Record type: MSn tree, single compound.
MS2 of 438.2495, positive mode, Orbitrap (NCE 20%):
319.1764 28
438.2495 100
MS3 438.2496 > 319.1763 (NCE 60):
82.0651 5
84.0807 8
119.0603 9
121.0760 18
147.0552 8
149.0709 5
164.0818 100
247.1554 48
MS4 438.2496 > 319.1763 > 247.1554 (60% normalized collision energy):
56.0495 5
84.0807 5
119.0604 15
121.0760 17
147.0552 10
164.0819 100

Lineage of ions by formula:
C24H32N5O3+ -(C8H9N)-> C16H23N4O3+ -(C3H4O2)-> C13H19N4O+
Question: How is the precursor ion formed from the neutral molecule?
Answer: [M+H]+
Question: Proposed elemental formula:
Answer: C24H31N5O3
Question: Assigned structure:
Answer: CCOC(=O)N1CCC(NC(=O)c2ccnc(N3CCNC(c4ccccc4)C3)c2)CC1
Question: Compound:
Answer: ETHYL 4-[2-(3-PHENYLPIPERAZIN-1-YL)PYRIDINE-4-AMIDO]PIPERIDINE-1-CARBOXYLATE
